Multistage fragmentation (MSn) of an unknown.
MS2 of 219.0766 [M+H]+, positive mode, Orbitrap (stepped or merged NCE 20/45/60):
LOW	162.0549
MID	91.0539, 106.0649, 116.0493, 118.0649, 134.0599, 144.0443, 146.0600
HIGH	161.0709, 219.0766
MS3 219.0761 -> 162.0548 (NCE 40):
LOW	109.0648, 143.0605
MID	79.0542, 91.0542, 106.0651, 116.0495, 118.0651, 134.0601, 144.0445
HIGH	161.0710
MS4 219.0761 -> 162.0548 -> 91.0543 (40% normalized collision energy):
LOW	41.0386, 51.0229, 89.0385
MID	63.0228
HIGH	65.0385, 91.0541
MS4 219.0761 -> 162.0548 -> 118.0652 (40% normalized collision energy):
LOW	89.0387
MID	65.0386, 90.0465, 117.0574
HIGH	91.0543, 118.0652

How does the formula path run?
C11H11N2O3+ -(C2H3NO)-> C9H8NO2+ -(CO2)-> C8H8N+
formula: C11H10N2O3
smiles: Cc1cccc2c(=O)n(CC(=O)O)cnc12
